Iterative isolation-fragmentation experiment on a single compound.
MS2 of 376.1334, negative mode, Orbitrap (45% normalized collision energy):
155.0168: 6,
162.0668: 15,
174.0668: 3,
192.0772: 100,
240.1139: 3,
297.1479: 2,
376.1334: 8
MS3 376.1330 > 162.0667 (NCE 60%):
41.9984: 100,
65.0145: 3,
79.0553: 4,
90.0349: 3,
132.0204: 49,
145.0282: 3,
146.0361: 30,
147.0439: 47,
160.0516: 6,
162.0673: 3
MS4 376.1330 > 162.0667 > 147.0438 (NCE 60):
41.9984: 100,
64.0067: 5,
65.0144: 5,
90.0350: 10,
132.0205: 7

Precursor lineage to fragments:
C18H22N3O4S- -(C10H14O3S)-> C8H8N3O- -(CH3)-> C7H5N3O-
{"adduct": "[M-H]-", "formula": "C18H23N3O4S", "smiles": "CCc1ccc(S(C)(=O)=O)cc1C(=O)Nc1cc(C2CCOCC2)[nH]n1"}
